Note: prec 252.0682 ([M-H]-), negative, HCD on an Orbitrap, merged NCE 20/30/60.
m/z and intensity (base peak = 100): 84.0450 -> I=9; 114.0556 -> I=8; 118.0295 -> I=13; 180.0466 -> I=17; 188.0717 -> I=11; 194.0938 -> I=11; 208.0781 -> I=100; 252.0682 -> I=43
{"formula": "C12H12FNO4", "fragments": "208.0781 C11H11FNO2-; 188.0717 C11H10NO2-; 180.0466 C9H7FNO2-; 118.0295 C7H4NO-; 84.0450 C4H6NO-", "smiles": "O=C(O)c1ccc(F)c(NC(=O)C2CCCO2)c1", "name": "4-fluoro-3-[(2S)-oxolane-2-amido]benzoic acid"}
